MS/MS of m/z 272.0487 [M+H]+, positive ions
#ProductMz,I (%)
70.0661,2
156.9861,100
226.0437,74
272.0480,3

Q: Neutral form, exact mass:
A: 271.0411
Q: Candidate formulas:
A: C12H11ClFNO3 (+1.0 ppm), C8H10ClN7S (+2.7 ppm), C6H12ClFN5O2P (+4.8 ppm); 32 CHNOPSFCl formulas within 10 ppm
Q: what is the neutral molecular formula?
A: C12H11ClFNO3
Q: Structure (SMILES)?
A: O=C(O)C1CCCN1C(=O)c1cc(Cl)ccc1F
Q: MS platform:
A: Bruker timsTOF Pro 2
Q: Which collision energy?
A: 20 eV
Q: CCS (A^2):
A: 154.3
